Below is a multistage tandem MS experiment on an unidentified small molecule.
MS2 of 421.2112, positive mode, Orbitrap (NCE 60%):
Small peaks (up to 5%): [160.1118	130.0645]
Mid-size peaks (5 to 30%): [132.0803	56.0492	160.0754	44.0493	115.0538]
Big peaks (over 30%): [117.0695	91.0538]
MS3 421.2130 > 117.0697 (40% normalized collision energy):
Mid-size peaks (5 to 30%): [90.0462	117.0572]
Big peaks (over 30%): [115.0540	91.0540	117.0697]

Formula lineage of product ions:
C25H29N2O4+ -(C16H20N2O4)-> C9H9+
Which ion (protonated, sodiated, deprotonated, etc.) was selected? [M+H-H2O]+. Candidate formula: C25H30N2O5. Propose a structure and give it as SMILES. C(=O)(OCC)C(CCc1ccccc1)NC(C)C(=O)N1Cc2ccccc2CC1C(=O)O. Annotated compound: quinapril.
